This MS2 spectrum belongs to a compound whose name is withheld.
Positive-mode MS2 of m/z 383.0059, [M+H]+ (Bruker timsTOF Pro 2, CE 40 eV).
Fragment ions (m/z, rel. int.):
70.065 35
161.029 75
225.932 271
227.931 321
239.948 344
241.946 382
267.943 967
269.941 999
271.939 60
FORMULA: C15H15BrN2O3S
SMILES: O=C(O)C1CCCN1C(=O)CCc1nc2cc(Br)ccc2s1
